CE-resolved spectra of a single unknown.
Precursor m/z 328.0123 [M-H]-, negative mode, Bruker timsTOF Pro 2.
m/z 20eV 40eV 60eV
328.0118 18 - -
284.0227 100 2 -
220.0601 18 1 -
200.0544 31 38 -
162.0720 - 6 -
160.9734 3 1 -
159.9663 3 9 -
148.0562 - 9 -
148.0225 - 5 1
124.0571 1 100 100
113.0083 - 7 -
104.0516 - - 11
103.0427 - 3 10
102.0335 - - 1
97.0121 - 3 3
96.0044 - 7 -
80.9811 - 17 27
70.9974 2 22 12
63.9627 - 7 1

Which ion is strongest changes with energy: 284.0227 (C12H11FNO2S2-) at the low end, 124.0571 (C7H7FN-) at the high end.
Fragments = 284.0227 C12H11FNO2S2-, 124.0571 C7H7FN-, 103.0427 C7H5N-
Formula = C13H12FNO4S2
Smiles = Cc1ccc(NS(=O)(=O)c2cc(C)c(C(=O)O)s2)c(F)c1
